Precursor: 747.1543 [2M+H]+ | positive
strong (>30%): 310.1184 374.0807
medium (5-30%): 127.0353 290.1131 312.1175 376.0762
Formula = C15H17F2N3O2S2
Fragments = 127.0353 C7H5F2+
Smiles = O=S(=O)(Cc1ccc(F)cc1F)Nc1nnc(CC2CCCC2)s1
Instrument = Bruker timsTOF Pro 2
Collision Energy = 40 eV
Ccs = 254.7
